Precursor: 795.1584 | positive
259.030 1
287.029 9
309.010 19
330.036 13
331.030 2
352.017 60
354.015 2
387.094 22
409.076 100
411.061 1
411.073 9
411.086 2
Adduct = [2M+Na]+
Formula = C18H15FN4O3S
Fragments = 287.029 C14H8FN2O2S+
Smiles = C=CCNC(=O)NC(=O)COc1ncnc2scc(-c3ccc(F)cc3)c12
Instrument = Bruker timsTOF Pro 2
Collision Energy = stepped 20/40/60 eV
Ccs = 256.8
